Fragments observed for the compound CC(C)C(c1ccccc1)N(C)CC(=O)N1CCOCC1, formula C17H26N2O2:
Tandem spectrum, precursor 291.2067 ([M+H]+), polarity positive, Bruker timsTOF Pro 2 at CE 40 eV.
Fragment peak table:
<mz>159.113 133.102 105.071 91.055 88.077</mz>
<intensity>2 6 7 100 5</intensity>
<ion>"C7H15N2O2+" "C10H13+" "C8H9+" "C7H7+" "C4H10NO+"</ion>
CCS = 171.3
